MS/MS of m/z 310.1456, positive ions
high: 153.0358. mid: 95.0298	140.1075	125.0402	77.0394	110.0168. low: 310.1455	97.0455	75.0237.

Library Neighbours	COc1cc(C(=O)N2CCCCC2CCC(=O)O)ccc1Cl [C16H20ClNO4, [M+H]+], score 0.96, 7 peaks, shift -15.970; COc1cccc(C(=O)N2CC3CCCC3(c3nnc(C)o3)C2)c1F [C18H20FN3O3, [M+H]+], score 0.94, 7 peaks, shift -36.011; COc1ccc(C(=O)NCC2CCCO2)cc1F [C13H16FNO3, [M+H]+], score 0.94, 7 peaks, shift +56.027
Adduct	[M+H]+
Formula	C16H20FNO4
Precursor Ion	C16H21FNO4+
Groups	carboxylic acid; amide; methoxy; benzene ring; piperidine; aryl fluoride
Smiles	COc1ccc(C(=O)N2CCCCC2CCC(=O)O)cc1F
Instrument	Bruker timsTOF Pro 2
Collision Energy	stepped 20/40/60 eV
Ccs	170.4
